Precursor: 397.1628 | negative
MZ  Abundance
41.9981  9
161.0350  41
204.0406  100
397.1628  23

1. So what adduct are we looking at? [M-H]-
2. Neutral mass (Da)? 398.1703
3. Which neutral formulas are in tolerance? C19H22N6O4 (-0.4 ppm), C27H26OS (-0.9 ppm), C15H26F3N4O3P (+1.5 ppm); 57 CHNOPSFCl formulas within 5 ppm
4. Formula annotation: C19H22N6O4
5. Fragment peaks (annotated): 204.0406 C9H6N3O3-, 161.0350 C8H5N2O2-, 41.9981 CNO-
6. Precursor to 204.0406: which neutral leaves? C10H15N3O
7. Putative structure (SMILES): c1(CCCNC(=O)CCNC(=O)c2cc3cccc([N+](=O)[O-])c3[nH]2)cn[nH]c1C
8. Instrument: Orbitrap ID-X
9. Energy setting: NCE 30%
